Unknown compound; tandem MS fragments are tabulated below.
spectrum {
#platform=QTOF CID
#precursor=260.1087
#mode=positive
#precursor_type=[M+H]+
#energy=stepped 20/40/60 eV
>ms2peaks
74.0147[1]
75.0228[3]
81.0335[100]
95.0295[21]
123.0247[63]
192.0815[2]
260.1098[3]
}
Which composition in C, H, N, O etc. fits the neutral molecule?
C15H14FNO2
Annotated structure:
O=C(c1ccc(F)cc1)N(Cc1ccco1)C1CC1
